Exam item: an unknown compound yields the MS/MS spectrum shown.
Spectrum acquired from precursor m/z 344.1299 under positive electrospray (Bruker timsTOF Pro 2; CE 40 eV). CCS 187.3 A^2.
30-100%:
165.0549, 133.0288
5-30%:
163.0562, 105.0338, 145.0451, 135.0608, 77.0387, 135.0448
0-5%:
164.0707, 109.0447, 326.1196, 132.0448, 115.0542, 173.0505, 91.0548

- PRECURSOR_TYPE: [M+H]+
- Computed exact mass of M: 343.1220
- Identify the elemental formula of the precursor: C19H19FNO4+
- From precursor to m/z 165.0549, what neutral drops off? C10H10FNO
- Which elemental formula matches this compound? C19H18FNO4
- Best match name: 5-({[2-(4-fluorophenyl)cyclopropyl]formamido}methyl)-2-methoxybenzoic acid
- Resolved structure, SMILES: COc1ccc(CNC(=O)C2CC2c2ccc(F)cc2)cc1C(=O)O
